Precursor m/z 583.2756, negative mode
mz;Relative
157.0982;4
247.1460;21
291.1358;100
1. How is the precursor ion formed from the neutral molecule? [2M-H]-
2. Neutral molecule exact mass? 292.1423
3. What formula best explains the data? C15H20N2O4
4. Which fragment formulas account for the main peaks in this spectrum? 291.1358 C15H19N2O4-, 247.1460 C14H19N2O2-, 157.0982 C7H13N2O2-
5. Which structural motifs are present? carboxylic acid, urea, benzene ring, morpholine
6. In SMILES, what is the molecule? CC1OCCN(C(=O)NCc2ccc(C(=O)O)cc2)C1C
7. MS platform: Bruker timsTOF Pro 2
8. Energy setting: 20/40/60 eV combined
9. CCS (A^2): 244.8
